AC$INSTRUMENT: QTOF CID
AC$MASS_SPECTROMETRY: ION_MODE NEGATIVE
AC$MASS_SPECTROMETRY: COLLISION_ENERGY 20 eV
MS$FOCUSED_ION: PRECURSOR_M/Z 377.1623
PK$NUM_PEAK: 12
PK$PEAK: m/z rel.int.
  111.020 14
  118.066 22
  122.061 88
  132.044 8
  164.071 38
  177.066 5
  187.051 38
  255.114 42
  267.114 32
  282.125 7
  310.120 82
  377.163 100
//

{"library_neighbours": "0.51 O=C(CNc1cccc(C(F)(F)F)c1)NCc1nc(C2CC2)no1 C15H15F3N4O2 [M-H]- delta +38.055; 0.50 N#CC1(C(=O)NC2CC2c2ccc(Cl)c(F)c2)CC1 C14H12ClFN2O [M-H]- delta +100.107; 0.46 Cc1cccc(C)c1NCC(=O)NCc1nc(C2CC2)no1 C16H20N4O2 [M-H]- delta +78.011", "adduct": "[M-H]-", "candidate_formulas": "C21H22N4O3 (+1.0 ppm), C14H27N4O6P (+7.3 ppm), C9H19F5N10O (+8.5 ppm), C17H26N6S2 (+9.4 ppm); 87 CHNOPSFCl formulas within 10 ppm", "formula": "C21H22N4O3", "rdbe": "13", "smiles": "C(C(=O)Nc1cccc(OC)c1)N(Cc1nc(C2CC2)no1)c1ccccc1", "name": "2-{[(3-cyclopropyl-1,2,4-oxadiazol-5-yl)methyl](phenyl)amino}-N-(3-methoxyphenyl)acetamide"}
